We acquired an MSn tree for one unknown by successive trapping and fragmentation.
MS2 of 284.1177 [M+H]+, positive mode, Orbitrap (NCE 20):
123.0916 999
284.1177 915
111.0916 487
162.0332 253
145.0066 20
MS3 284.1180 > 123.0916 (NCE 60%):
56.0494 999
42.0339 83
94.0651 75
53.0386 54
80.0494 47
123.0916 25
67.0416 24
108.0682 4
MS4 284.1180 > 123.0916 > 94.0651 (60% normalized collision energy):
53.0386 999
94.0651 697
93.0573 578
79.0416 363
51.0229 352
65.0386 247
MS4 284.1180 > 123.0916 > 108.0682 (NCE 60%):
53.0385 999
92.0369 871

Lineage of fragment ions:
C11H18N5O2S+ -(C4H7N3O2S)-> C7H11N2+ -(CH3N)-> C6H8N+
C11H18N5O2S+ -(C4H7N3O2S)-> C7H11N2+ -(CH3)-> C6H8N2+
1. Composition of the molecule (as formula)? C11H17N5O2S
2. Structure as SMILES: Cc1nn(C)c(C)c1CNS(=O)(=O)c1ccnn1C
